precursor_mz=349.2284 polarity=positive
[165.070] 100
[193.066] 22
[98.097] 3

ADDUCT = [M+H]+
NEUTRAL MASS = 348.2202
CANDIDATE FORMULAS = C10H27F3N8O2 (+0.6 ppm), C13H29FN8S (-2.5 ppm), C23H28N2O (+2.8 ppm), C15H29F5N2O (+3.2 ppm), C18H34FO3P (-5.3 ppm); 19 CHNOPSFCl formulas within 10 ppm
FORMULA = C23H28N2O
FRAGMENTS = 193.066 C14H9O+, 165.070 C13H9+, 98.097 C6H12N+
SMILES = CCCCN1CCC(NC(=O)c2ccc3c(c2)Cc2ccccc2-3)CC1
INSTRUMENT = Bruker timsTOF Pro 2
COLLISION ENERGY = 60 eV
CCS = 196.0
